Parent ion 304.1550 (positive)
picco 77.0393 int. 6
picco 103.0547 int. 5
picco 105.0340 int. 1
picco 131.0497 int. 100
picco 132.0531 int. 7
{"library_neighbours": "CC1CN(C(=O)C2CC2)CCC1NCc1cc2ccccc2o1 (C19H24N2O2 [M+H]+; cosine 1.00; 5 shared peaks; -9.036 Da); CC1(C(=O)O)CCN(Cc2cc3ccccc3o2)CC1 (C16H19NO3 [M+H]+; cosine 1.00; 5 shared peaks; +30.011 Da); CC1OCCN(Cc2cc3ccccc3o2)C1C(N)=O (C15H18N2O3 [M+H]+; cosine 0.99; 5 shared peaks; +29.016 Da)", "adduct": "[M+H]+", "neutral_mass": "303.1471", "candidate_formulas": "C17H21NO4 (+2.2 ppm), C15H23F2NOS (+2.9 ppm), C15H18FN5O (-6.0 ppm); 23 CHNOPSFCl formulas within 10 ppm", "formula": "C17H21NO4", "precursor_ion": "C17H22NO4+", "diagnostic_ions": "77.0393 = phenyl", "groups": "carboxylic acid; secondary amine; benzene ring; furan", "name": "3-{[(1-benzofuran-2-yl)methyl]amino}-2-(oxan-4-yl)propanoic acid", "smiles": "O=C(O)C(CNCc1cc2ccccc2o1)C1CCOCC1", "instrument": "Bruker timsTOF Pro 2", "collision_energy": "stepped 20/40/60 eV", "ccs": "172.5"}
